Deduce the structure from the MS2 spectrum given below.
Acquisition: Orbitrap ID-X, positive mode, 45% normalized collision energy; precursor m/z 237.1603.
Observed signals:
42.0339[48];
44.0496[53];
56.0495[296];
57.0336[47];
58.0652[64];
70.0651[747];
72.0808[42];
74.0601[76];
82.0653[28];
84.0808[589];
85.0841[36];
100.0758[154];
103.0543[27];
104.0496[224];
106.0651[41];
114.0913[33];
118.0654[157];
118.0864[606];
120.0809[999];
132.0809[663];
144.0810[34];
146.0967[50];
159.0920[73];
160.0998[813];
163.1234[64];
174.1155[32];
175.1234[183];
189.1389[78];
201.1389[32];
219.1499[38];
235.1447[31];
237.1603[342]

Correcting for [M+H]+, the parent compound comes out at 237.1603 - 1.0073 = 236.1530 Da.
Q: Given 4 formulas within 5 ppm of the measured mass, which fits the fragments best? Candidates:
C6H20N8S -0.6 ppm, 30%
C13H20N2O2 +2.3 ppm, 97%
C10H21FN2O3 -2.5 ppm, 43%
C11H25O3P -4.7 ppm, 1%
Fragment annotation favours C13H20N2O2, with a +2.3 ppm error and RDBE of 5.
Product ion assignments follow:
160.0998 C10H12N2+, loss of C3H9O2
132.0809 C9H10N+, loss of C4H11NO2
120.0809 C8H10N+, loss of C5H11NO2
118.0864 C5H12NO2+, loss of C8H9N
84.0808 C5H10N+, loss of C8H11NO2
70.0651 C4H8N+, loss of C9H13NO2
56.0495 C3H6N+, loss of C10H15NO2
Annotated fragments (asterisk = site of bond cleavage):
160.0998 *N1CCN(c2ccccc2)CC1
Compound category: Piperazines
Solution: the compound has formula C13H20N2O2 and SMILES OCC(O)CN1CCN(c2ccccc2)CC1.
